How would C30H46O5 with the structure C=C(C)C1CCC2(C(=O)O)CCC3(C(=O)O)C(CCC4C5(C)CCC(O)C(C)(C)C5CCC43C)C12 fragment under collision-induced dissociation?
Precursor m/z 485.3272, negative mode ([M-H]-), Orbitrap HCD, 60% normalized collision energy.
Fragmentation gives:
(441.3356 100) <C29H45O3-> / (439.3192 57) <C29H43O3-> / (421.3091 61) <C29H41O2-> / (393.3126 36) <C28H41O->
